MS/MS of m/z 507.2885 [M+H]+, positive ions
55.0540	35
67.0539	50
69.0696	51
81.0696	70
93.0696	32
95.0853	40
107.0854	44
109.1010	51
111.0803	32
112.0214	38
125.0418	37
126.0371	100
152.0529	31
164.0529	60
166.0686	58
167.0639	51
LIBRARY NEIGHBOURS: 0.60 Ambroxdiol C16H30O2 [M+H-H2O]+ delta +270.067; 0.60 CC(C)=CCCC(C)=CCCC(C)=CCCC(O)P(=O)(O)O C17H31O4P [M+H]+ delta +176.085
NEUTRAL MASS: 506.2814
CANDIDATE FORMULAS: C22H40ClF5N4O (+0.3 ppm), C27H42N2O5S (-0.4 ppm), C22H45F2O8P (-1.6 ppm), C18H42ClF2N8O2P (-2.5 ppm); 93 CHNOPSFCl formulas within 5 ppm
FORMULA: C27H42N2O5S
RDBE: 8
CLASS: Macrolides and analogues / Epothilones and analogues
SMILES: CC(=Cc1csc(C)n1)C1CC2OC2(C)CCCC(C)C(O)C(C)C(=O)C(C)(C)C(O)CC(=O)N1
NAME: Ixabepilone
INSTRUMENT: Orbitrap ID-X
COLLISION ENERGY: NCE 60
